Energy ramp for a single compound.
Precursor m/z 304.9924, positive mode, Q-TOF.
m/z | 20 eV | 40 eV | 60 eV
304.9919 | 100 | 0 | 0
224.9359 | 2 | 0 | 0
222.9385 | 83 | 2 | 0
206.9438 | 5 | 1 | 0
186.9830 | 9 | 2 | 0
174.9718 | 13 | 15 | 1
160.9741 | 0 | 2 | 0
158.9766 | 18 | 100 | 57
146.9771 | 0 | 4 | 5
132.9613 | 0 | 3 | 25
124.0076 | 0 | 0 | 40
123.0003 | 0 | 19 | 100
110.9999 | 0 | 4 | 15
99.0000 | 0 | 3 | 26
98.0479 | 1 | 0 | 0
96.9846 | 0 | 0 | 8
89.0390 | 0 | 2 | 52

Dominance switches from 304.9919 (C11H11Cl2N2O2S+) to 123.0003 (C7H4Cl+) across the collision energy range.
Adduct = [M+H]+
Fragments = 222.9385 C7H5Cl2O2S+; 158.9766 C7H5Cl2+; 124.0076 C7H5Cl+; 123.0003 C7H4Cl+; 110.9999 C6H4Cl+; 89.0390 C7H5+
Formula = C11H10Cl2N2O2S
Smiles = Cc1c(Cl)ccc(S(=O)(=O)n2ccnc2C)c1Cl
